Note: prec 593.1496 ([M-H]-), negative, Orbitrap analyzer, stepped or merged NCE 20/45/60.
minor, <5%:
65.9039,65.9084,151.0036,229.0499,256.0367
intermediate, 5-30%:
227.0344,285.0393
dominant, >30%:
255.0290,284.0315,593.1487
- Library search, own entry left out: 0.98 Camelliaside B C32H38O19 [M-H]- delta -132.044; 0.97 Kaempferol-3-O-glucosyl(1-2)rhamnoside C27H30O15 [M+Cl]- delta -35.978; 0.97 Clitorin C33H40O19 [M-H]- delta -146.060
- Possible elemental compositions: C18H37F2O15PS (+1.7 ppm), C27H29F2N2O9P (-1.7 ppm), C27H30O15 (-2.7 ppm), C24H30F4N4O5S2 (-4.2 ppm); 449 CHNOPSFCl formulas within 5 ppm
- Which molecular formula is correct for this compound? C27H30O15
- Which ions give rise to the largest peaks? 285.0393 C15H9O6-; 284.0315 C15H8O6-; 256.0367 C14H8O5-; 255.0290 C14H7O5-
- Substructures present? phenol, alcohol, glycoside, benzene ring
- Give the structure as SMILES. CC1OC(OC2C(Oc3c(-c4ccc(O)cc4)oc4cc(O)cc(O)c4c3=O)OC(CO)C(O)C2O)C(O)C(O)C1O
- Known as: kaempferol 3-neohesperidoside
- Which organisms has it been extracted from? Ginkgo biloba, Clitoria ternatea and 10 more
